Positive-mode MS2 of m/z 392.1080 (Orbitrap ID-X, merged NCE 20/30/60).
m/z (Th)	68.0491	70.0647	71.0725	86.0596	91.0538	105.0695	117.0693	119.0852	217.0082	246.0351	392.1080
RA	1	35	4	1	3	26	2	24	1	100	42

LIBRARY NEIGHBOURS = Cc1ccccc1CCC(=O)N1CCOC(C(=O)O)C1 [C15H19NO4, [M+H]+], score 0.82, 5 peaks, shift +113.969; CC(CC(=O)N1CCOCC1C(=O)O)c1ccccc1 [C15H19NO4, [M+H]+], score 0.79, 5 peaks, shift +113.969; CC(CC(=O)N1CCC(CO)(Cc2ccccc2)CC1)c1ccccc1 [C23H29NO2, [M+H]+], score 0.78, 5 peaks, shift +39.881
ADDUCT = [M+H]+
FORMULA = C20H22ClNO3S
PRECURSOR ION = C20H23ClNO3S+
GROUPS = amide, sulfone, benzene ring, pyrrolidine, aryl chloride
SMILES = Cc1ccccc1CCC(=O)N1CCC(S(=O)(=O)c2ccc(Cl)cc2)C1
